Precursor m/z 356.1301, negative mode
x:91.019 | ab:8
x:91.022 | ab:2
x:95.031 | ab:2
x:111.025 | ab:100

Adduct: [M-H]-
Candidate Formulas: C20H20FNO4 (-0.7 ppm), C13H25FNO7P (+5.9 ppm), C14H22F3NO6 (-7.1 ppm), C13H29ClN3O2PS (-9.2 ppm); 71 CHNOPSFCl formulas within 10 ppm
Formula: C20H20FNO4
Precursor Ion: C20H19FNO4-
Smiles: O(CC(=O)N1CCC(C(=O)O)(c2ccccc2)CC1)c1ccc(F)cc1
Instrument: Bruker timsTOF Pro 2
Collision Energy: 60 eV
Ccs: 187.9
